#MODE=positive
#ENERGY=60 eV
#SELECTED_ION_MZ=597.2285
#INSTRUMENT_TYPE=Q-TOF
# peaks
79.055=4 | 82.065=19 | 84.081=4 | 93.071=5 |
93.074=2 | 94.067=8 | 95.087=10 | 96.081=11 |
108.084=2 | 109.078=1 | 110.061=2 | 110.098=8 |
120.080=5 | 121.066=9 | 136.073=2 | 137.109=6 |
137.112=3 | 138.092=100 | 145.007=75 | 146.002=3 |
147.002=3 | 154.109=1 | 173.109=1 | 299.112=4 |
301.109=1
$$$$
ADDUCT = [2M+H]+
FORMULA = C12H18N4O3S
FRAGMENTS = 145.007 C4H5N2O2S+; 138.092 C8H12NO+; 82.065 C5H8N+
DIAGNOSTIC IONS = 84.081 = tetrahydropyridinium (piperidine type)
SMILES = Cn1cc(S(=O)(=O)NC2CCC(=O)NC23CCC3)cn1
